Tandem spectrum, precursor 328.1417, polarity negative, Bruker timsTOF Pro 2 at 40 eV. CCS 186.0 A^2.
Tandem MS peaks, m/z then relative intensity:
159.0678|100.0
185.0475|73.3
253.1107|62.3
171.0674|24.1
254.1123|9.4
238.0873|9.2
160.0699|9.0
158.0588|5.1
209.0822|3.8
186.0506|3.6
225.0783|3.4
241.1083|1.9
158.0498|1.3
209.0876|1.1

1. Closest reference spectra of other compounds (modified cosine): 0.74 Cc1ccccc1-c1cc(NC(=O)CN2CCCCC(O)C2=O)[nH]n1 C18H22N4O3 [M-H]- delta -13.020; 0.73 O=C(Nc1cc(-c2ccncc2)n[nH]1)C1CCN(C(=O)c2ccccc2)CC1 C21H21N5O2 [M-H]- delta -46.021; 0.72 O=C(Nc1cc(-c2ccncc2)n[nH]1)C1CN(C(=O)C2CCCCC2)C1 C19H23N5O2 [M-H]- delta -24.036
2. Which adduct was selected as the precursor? [M-H]-
3. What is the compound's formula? C16H19N5O3
4. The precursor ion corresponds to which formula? C16H18N5O3-
5. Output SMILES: C1CC(C(=O)Nc2cc(-c3ccncc3)n[nH]2)CN(C(=O)OC)C1
